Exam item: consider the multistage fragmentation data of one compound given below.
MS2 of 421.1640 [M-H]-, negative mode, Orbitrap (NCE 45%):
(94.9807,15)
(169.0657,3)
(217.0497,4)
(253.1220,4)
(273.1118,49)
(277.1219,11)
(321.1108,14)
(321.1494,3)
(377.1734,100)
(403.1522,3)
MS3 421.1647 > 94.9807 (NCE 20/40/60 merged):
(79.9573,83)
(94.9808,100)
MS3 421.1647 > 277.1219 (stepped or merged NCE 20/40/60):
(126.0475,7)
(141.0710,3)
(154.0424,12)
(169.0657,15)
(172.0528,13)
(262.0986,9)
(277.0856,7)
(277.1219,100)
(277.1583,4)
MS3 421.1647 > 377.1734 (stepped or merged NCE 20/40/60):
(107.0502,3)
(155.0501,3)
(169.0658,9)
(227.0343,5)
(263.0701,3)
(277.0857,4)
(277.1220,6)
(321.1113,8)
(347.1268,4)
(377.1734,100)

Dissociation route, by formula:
C25H25O6- -(C6H8O4)-> C19H17O2-
C25H25O6- -(CO2)-> C24H25O4-
Question: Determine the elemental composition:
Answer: C25H26O6
Question: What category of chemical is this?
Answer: 1-benzopyrans
Question: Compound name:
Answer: 3-[(7S,8S)-5-hydroxy-2,2,7,8-tetramethyl-6-oxo-7,8-dihydropyrano[3,2-g]chromen-10-yl]-3-phenylpropanoic acid
Question: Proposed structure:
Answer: CC1Oc2c(c(O)c3c(c2C(CC(=O)O)c2ccccc2)OC(C)(C)C=C3)C(=O)C1C
Question: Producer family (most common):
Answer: Calophyllaceae
